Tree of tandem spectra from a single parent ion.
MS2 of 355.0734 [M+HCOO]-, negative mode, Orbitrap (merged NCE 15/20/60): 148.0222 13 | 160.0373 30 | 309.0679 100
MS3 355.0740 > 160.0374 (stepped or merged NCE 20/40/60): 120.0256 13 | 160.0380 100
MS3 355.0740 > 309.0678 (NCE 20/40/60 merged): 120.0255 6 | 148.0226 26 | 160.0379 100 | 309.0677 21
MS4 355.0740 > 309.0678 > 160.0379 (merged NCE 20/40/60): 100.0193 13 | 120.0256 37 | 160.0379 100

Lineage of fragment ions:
C16H14F3N2O2S- -(C9H9NO2S)-> C7H5F3N-
C16H14F3N2O2S- -(CH2O2)-> C15H12F3N2S- -(C8H7NS)-> C7H5F3N-
FORMULA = C15H13F3N2S
SMILES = FC(F)(F)c1cccc(NC(=S)NCc2ccccc2)c1
